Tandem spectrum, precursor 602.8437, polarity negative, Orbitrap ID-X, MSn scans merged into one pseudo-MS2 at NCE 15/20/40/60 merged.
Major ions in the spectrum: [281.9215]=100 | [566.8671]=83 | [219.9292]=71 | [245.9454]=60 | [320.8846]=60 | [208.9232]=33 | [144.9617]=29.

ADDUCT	[M+Cl]-
FORMULA	C16H16Cl4N2O4S4
RDBE	8
CLASS	Benzene and substituted derivatives / Benzenesulfonamides
SMILES	O=S(=O)(NCCSSCCNS(=O)(=O)c1cc(Cl)ccc1Cl)c1cc(Cl)ccc1Cl
NAME	KC7f2
